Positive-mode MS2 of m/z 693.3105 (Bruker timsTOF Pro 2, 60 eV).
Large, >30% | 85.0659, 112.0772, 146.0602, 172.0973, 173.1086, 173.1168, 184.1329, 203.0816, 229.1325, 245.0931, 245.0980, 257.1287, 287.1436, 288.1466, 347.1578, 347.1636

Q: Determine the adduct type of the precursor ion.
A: [2M+H]+
Q: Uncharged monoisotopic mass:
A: 346.1529
Q: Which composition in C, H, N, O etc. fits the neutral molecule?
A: C18H22N2O5
Q: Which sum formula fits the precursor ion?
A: C36H45N4O10+
Q: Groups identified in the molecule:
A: carboxylic acid; amide; nitrile; benzene ring
Q: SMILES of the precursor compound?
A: CC(Oc1ccccc1C#N)C(=O)N(CCC(=O)O)CC1CCCO1
